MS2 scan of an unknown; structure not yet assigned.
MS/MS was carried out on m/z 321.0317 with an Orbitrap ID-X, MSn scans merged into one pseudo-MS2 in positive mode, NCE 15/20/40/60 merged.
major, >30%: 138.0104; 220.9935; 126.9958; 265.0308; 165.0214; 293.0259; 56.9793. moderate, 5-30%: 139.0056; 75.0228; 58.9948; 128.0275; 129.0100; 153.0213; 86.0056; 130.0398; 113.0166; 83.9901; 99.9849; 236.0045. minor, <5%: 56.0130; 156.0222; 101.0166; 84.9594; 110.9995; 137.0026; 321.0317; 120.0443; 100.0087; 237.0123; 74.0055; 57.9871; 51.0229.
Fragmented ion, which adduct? [M+H]+
Based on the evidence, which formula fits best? C12H9ClN6OS
Canonical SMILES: c1cnc(NC(=O)Cn2nnnc2-c2ccc(Cl)cc2)s1
